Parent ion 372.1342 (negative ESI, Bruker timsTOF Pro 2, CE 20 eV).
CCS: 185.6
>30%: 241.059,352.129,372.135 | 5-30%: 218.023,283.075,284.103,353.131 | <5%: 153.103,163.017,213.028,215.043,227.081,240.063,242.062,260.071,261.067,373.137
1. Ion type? [M-H]-
2. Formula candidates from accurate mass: C17H19F4N3O2 (+0.4 ppm), C17H20ClN7O (-0.8 ppm), C15H30ClFNO2PS (+2.0 ppm), C19H20FN3O4 (-6.2 ppm), C10H22F2N7O4P (-6.5 ppm); 86 CHNOPSFCl formulas within 10 ppm
3. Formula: C17H19F4N3O2
4. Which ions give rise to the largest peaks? 352.129 C17H17F3N3O2-, 241.059 C11H8F3N2O-, 218.023 C9H4F4NO-, 153.103 C8H13N2O-
5. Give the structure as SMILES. O=C(CNc1cc(C(F)(F)F)ccc1F)N1CCN(C(=O)C2CC2)CC1
